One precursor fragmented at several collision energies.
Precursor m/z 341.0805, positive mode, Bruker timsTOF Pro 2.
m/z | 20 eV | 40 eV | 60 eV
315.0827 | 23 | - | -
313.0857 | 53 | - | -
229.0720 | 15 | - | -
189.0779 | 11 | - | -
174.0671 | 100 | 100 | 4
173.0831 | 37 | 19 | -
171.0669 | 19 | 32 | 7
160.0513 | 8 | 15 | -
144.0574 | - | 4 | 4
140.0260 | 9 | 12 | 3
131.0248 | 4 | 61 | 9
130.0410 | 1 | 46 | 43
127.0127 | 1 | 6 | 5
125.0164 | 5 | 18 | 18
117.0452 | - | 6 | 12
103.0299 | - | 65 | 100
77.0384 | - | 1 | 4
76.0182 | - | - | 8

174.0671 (C9H8N3O+) dominates at low energy and 103.0299 (C6H3N2+) at high energy.
Adduct: [M+H]+
Formula: C17H13ClN4O2
Smiles: N#Cc1ccc(C(=O)N2CCNC(=O)C2c2ccccc2Cl)nc1
Name: 6-[2-(2-chlorophenyl)-3-oxopiperazine-1-carbonyl]pyridine-3-carbonitrile
